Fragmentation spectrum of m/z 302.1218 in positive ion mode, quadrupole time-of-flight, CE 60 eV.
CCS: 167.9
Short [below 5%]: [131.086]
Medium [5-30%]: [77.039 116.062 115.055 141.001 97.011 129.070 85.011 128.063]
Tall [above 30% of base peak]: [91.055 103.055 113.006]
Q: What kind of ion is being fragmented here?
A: [M+H]+
Q: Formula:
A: C17H19NO2S
Q: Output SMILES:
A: CN(Cc1ccc(C(=O)O)s1)CC1(c2ccccc2)CC1
Q: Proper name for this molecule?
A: 5-({methyl[(1-phenylcyclopropyl)methyl]amino}methyl)thiophene-2-carboxylic acid
